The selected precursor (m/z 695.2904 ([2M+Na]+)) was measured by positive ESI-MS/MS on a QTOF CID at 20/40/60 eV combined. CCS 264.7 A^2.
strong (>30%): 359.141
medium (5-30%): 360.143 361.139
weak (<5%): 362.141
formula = C17H24N2O3S
